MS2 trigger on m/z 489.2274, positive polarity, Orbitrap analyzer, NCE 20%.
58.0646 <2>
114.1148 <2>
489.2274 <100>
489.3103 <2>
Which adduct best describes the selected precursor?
[M+H]+
Formula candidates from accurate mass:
C26H28F4N4O (+0.4 ppm), C24H25FN10O (+0.9 ppm), C23H32N6O4S (-0.9 ppm), C17H34ClF5N4O4 (+2.6 ppm), C16H29F5N10S (-3.3 ppm); 123 CHNOPSFCl formulas within 5 ppm
Formula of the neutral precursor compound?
C23H32N6O4S
Give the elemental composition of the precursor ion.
C23H33N6O4S+
Propose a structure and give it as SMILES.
CCCc1nc(C)c2c(=O)nc(-c3cc(S(=O)(=O)N4CCN(CC)CC4)ccc3OCC)[nH]n12
